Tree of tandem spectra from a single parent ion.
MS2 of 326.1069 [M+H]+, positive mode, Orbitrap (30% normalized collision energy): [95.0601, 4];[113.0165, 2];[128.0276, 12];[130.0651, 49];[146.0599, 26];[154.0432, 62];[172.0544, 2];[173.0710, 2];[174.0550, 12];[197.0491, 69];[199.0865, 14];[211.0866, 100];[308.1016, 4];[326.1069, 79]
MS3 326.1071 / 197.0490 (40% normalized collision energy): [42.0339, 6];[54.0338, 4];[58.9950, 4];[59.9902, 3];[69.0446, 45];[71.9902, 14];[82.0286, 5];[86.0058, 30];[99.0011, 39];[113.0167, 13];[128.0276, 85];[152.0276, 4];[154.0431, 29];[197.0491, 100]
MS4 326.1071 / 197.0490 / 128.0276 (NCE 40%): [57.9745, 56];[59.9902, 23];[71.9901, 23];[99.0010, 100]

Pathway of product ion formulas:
C16H16N5OS+, minus C9H7N gives C7H9N4OS+, minus C3H3NO gives C4H6N3S+
{"formula": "C16H15N5OS", "smiles": "c1(C(=O)NC2CN(c3nnc(C)s3)C2)ccc2ccccc2n1"}
